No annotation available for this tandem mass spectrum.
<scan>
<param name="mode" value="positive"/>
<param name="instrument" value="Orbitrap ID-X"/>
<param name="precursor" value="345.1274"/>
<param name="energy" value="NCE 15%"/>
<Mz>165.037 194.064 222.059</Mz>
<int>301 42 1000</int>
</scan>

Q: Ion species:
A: [M+H]+
Q: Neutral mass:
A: 344.1195
Q: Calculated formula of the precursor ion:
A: C18H21N2O3S+
Q: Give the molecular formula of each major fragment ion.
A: 222.059 C11H12NO2S+, 194.064 C10H12NOS+, 165.037 C9H9OS+
Q: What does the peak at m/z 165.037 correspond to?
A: C9H9OS+
Q: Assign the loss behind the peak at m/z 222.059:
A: C7H9NO
Q: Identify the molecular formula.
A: C18H20N2O3S
Q: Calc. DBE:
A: 10
Q: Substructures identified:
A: amide; methoxy; benzene ring; thiophene
Q: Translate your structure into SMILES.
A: C(NC(=O)c1cc2c(s1)CCCC2)C(=O)Nc1cccc(OC)c1
